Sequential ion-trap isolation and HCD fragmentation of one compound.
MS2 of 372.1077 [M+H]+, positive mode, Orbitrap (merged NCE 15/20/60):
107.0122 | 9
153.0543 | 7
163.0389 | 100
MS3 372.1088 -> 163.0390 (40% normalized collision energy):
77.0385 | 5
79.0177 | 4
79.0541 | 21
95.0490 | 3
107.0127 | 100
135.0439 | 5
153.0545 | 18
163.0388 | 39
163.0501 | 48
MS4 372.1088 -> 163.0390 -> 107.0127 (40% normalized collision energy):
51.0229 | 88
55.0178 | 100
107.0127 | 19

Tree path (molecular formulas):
C19H18NO7+ -(C10H11NO4)-> C9H7O3+ -(C3H4O)-> C6H3O2+
Anyone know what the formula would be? C19H17NO7
Resolved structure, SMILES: C(=O)(Nc1cc(C(=O)OC)ccc1C(=O)OC)c1ccc2c(c1)OCCO2
